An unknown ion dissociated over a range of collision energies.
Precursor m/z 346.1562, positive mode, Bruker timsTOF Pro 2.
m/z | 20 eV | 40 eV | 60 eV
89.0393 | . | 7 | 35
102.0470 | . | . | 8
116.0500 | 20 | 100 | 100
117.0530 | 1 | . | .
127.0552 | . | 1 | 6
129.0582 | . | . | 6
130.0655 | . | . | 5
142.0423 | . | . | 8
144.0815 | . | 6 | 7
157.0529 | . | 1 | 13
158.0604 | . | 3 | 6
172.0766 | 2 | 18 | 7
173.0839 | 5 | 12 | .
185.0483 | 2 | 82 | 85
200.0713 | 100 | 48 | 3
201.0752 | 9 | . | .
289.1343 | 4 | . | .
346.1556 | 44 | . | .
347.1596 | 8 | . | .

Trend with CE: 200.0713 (C12H10NO2+) dominant early, 116.0500 (C8H6N+) dominant late.
Adduct: [M+H]+
Fragments: 200.0713 C12H10NO2+; 185.0483 C11H7NO2+; 173.0839 C11H11NO+; 172.0766 C11H10NO+; 157.0529 C10H7NO+; 116.0500 C8H6N+; 89.0393 C7H5+
Formula: C21H19N3O2
Smiles: COc1ccccc1-c1c[nH]cc1C(=O)N(C)Cc1ccc(C#N)cc1
Name: N-[(4-cyanophenyl)methyl]-4-(2-methoxyphenyl)-N-methyl-1H-pyrrole-3-carboxamide
